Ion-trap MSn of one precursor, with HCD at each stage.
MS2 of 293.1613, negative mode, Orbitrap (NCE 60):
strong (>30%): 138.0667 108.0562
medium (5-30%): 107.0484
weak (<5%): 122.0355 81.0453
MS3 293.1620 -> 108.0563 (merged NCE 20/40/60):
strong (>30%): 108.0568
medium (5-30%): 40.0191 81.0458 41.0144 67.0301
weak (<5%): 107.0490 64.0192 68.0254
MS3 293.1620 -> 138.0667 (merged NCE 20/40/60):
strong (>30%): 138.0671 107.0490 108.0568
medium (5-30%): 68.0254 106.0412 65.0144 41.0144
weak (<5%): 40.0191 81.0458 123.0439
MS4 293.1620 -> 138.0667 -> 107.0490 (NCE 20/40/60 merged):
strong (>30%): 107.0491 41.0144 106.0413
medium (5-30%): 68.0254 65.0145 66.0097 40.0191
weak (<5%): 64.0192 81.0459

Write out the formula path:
C14H21N4O3- -(C9H15NO3)-> C5H6N3-
C14H21N4O3- -(C8H13NO2)-> C6H8N3O- -(CH3O)-> C5H5N3-
Ion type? [M-H]-. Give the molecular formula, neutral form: C14H22N4O3. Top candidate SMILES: COCc1cc(NC(=O)NC2CCOC(C)(C)C2)ncn1.
